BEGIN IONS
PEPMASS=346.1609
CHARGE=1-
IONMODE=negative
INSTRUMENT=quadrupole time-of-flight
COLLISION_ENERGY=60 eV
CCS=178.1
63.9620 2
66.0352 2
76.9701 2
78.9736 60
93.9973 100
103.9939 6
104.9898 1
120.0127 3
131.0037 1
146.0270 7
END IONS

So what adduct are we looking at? [M-H]-. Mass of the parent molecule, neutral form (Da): 347.1679. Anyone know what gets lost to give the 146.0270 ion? C10H17FN2O. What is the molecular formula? C15H26FN3O3S. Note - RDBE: 4. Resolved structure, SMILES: CS(=O)(=O)NC1CC(NC(=O)N2C3CCC2CC(CCF)C3)C1.
